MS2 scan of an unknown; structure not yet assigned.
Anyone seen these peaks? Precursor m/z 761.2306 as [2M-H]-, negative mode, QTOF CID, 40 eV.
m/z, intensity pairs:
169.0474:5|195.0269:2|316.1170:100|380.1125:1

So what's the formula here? C19H18F3NO4
Putative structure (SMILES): CC(C(=O)O)c1cccc(NC(=O)Cc2cccc(OCC(F)(F)F)c2)c1
